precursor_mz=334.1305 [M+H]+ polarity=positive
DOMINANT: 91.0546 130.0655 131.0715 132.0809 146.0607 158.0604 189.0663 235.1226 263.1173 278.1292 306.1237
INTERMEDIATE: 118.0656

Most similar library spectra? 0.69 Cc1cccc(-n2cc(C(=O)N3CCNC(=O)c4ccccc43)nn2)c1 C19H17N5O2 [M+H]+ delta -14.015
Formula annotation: C18H15N5O2
Can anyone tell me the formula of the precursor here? C18H16N5O2+
Q: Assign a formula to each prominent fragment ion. 118.0656 C8H8N+; 91.0546 C7H7+
Identify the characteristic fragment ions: 91.0546 = benzyl/tropylium
Detected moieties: amide; lactam; benzene ring
Canonical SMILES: Cc1cccc(-n2cc(C(=O)Nc3ccc4c(c3)C(=O)NC4)nn2)c1
Q: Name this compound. 1-(3-methylphenyl)-N-(3-oxo-2,3-dihydro-1H-isoindol-5-yl)-1H-1,2,3-triazole-4-carboxamide
Instrument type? Bruker timsTOF Pro 2
Collision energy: stepped 20/40/60 eV
Collision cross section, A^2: 193.3
